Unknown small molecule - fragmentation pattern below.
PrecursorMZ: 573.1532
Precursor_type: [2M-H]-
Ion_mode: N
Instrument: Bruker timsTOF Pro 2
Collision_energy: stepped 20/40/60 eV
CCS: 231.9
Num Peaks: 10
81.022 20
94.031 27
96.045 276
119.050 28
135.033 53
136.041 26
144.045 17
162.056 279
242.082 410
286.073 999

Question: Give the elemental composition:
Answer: C15H13NO5
Question: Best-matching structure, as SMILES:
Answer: O=C(O)c1ccc(CNC(=O)C2Cc3ccccc3O2)o1
